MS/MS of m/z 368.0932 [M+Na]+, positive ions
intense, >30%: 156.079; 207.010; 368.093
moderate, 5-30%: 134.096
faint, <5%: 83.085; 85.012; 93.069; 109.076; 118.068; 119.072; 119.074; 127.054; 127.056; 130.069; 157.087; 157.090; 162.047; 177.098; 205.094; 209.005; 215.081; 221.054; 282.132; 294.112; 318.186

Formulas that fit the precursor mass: C18H19NO4S (+1.4 ppm), C20H21Cl2N (-3.3 ppm), C12H21F2NO6S (-5.2 ppm), C11H24NO7PS (+8.3 ppm), C15H23NO4S2 (-8.3 ppm); 76 CHNOPSFCl formulas within 10 ppm. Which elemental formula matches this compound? C18H19NO4S. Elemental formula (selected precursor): C18H19NNaO4S+. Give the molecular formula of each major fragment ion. 156.079 C9H11NNa+; 134.096 C9H12N+. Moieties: carboxylic acid, amide, benzene ring, thiophene. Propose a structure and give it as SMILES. CN(C(=O)c1cc2c(s1)CCOC2)C(Cc1ccccc1)C(=O)O. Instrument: Bruker timsTOF Pro 2. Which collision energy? stepped 20/40/60 eV. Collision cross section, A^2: 184.1.
